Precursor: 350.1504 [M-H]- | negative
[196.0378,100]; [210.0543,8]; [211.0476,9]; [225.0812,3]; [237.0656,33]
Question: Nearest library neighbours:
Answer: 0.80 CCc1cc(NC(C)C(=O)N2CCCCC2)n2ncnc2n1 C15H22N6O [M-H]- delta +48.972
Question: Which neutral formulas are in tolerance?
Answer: C15H30ClN3S2 (+2.0 ppm), C13H18FN9O2 (+2.6 ppm), C20H24ClF2N (+3.3 ppm), C15H24F3N3OS (-4.4 ppm), C18H20F3N3O (+5.2 ppm); 53 CHNOPSFCl formulas within 10 ppm
Question: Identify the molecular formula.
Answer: C18H20F3N3O
Question: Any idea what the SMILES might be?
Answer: CCCNC(=O)C1CCCN1c1cc(C(F)(F)F)nc2ccccc12
Question: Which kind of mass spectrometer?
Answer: Bruker timsTOF Pro 2
Question: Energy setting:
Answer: 40 eV
Question: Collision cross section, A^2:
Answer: 178.4
